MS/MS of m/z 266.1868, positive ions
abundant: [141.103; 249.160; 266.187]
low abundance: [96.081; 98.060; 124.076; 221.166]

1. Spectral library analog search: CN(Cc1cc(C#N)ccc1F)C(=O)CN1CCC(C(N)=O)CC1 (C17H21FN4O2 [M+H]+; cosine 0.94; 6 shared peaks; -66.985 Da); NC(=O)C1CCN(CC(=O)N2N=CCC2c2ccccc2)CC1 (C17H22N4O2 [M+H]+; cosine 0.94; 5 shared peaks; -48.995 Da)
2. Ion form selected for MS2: [M+H]+
3. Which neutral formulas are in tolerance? C7H23N9S (-0.7 ppm), C14H23N3O2 (+1.9 ppm), C11H24FN3O3 (-2.4 ppm), C13H28ClNO2 (-5.0 ppm), C7H20FN9O (+7.7 ppm); 7 CHNOPSFCl formulas within 10 ppm
4. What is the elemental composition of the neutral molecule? C14H23N3O2
5. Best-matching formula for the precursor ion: C14H24N3O2+
6. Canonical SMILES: C=CCN(CC=C)C(=O)CN1CCC(C(N)=O)CC1
7. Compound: 1-{[bis(prop-2-en-1-yl)carbamoyl]methyl}piperidine-4-carboxamide
8. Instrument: Bruker timsTOF Pro 2
9. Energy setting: 20 eV
10. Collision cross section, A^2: 164.6
